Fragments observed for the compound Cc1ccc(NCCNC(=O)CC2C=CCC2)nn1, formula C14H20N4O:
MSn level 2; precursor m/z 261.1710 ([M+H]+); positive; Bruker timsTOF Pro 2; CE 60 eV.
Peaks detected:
strong (>30%): 67.0544 [C5H7+] 110.0718 [C5H8N3+] 136.0875 [C7H10N3+]
medium (5-30%): 65.0388 [C5H5+] 80.0498 [C5H6N+] 82.0653 [C5H8N+] 86.0601 [C4H8NO+] 93.0448 [C5H5N2+] 95.0607 [C5H7N2+] 107.0607 [C6H7N2+] 108.0687 [C6H8N2+] 109.0763 [C6H9N2+]
Ion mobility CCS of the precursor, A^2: 164.4
